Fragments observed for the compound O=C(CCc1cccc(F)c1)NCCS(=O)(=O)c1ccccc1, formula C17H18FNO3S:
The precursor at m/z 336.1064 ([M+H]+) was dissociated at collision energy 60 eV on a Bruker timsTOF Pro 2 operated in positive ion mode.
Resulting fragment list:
- m_z:103.054 relInt:999 id:C8H7+
- m_z:77.039 relInt:632 id:C6H5+
- m_z:123.061 relInt:353 id:C8H8F+
- m_z:109.045 relInt:268 id:C7H6F+
- m_z:141.001 relInt:44 id:C6H5O2S+
- m_z:102.047 relInt:39 id:C8H6+
- m_z:83.029 relInt:38
- m_z:97.044 relInt:29 id:C6H6F+
- m_z:101.038 relInt:24 id:C8H5+
- m_z:121.045 relInt:23 id:C8H6F+
- m_z:78.985 relInt:22 id:CH3O2S+
Ion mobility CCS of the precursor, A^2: 171.7
